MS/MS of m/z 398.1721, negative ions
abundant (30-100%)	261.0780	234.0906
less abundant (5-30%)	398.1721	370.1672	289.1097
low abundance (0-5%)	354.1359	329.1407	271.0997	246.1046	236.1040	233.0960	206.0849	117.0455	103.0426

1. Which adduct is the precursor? [M-H]-
2. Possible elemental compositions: C22H21N7O (-3.5 ppm), C14H27F6N3OS (+3.7 ppm), C16H31ClFN3O3S (+8.8 ppm); 94 CHNOPSFCl formulas within 10 ppm
3. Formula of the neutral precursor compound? C22H21N7O
4. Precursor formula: C22H20N7O-
5. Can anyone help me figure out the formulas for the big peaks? 289.1097 C17H13N4O-, 271.0997 C17H11N4-, 261.0780 C15H9N4O-
6. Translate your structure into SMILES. Cn1nnc2c1CC(C(=O)Nc1ccc(-c3nc(-c4ccccc4)n[nH]3)cc1)CC2
7. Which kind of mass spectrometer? Bruker timsTOF Pro 2
8. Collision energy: 40 eV
9. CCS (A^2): 232.2
